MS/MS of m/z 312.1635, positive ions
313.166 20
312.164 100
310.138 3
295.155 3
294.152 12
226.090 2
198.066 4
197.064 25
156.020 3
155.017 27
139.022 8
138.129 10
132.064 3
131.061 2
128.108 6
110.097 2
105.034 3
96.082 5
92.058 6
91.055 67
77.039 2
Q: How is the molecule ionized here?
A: [M+H]+
Q: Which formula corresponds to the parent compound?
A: C16H25NO3S
Q: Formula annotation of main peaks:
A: 294.152 C16H24NO2S+, 197.064 C10H13O2S+, 155.017 C7H7O2S+, 138.129 C9H16N+, 91.055 C7H7+
Q: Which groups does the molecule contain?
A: sulfone; alcohol; tertiary amine; benzene ring; piperidine
Q: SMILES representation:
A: Cc1ccc(S(=O)(=O)CCCN2CCC(C)C(O)C2)cc1
Q: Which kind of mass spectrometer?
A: Bruker timsTOF Pro 2
Q: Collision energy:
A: stepped 20/40/60 eV
Q: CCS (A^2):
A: 172.5
